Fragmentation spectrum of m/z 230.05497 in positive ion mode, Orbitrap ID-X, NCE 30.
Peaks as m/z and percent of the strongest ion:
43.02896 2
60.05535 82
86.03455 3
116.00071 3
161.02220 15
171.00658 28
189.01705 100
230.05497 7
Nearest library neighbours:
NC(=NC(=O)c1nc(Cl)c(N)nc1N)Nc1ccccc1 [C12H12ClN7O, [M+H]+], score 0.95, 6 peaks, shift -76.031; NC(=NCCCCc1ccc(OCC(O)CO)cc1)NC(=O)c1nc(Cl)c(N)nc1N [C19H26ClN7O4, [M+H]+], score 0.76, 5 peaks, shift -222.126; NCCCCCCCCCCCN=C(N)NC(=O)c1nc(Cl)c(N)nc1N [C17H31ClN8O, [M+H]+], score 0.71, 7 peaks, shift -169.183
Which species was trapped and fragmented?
[M+H]+
What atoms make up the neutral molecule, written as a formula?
C6H8ClN7O
Parent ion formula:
C6H9ClN7O+
Which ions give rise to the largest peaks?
171.00658 C5H4ClN4O+, 60.05535 CH6N3+
Compound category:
Organoheterocyclic compounds > Diazines > Pyrazines
Translate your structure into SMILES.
NC(N)=NC(=O)c1nc(Cl)c(N)nc1N
Identify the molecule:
Amiloride
